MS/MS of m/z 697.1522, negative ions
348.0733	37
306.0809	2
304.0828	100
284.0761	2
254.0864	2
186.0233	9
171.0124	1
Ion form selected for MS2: [2M-H]-
Which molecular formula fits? C14H17F2NO5S
What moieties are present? carboxylic acid, methoxy, sulfonamide, benzene ring
Inferred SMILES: COc1cc(S(=O)(=O)NCC2C(C)(C)C2(F)F)ccc1C(=O)O
Instrument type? Bruker timsTOF Pro 2
Energy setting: 40 eV
Collision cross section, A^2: 247.6
